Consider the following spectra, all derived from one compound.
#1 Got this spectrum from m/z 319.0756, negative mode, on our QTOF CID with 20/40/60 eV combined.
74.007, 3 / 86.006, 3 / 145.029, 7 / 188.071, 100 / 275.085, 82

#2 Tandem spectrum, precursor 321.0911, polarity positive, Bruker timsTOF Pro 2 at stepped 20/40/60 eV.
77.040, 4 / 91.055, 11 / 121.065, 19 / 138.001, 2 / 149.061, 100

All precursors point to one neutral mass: 320.0829 from 319.0756 as [M-H]-, 320.0838 from 321.0911 as [M+H]+.
{"formula": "C15H16N2O4S", "fragments": "from the [M-H]- precursor, 275.085 C14H15N2O2S-, 86.006 C3H4NS-", "smiles": "COc1ccc(C(=O)NCCc2nc(C(=O)O)cs2)c(C)c1"}
